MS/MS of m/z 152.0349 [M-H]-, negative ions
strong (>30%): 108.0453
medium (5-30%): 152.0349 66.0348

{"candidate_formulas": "C5H9F2NS (-1.3 ppm), C7H7NO3 (-2.7 ppm)", "formula": "C7H7NO3", "precursor_ion": "C7H6NO3-", "fragments": "108.0453 C6H6NO-", "neutral_losses": "CO2 (carbon dioxide) to 108.0453", "smiles": "Nc1ccc(C(=O)O)c(O)c1", "name": "4-Aminosalicylic acid", "instrument": "Orbitrap ID-X, MSn scans merged into one pseudo-MS2", "collision_energy": "stepped or merged NCE 20/30/40/60"}
